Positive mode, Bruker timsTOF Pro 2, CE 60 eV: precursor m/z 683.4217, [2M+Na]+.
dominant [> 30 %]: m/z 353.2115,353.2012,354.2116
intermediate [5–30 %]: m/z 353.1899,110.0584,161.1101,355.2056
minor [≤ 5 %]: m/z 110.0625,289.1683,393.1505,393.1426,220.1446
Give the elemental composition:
C17H26N6O
Q: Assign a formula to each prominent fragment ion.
110.0584 C4H9NNaO+
Compound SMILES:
c1cnc(C2CN(C(=O)c3cnn(CCC)c3)CCN2CC)n1C
Record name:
1-ethyl-2-(1-methyl-1H-imidazol-2-yl)-4-(1-propyl-1H-pyrazole-4-carbonyl)piperazine
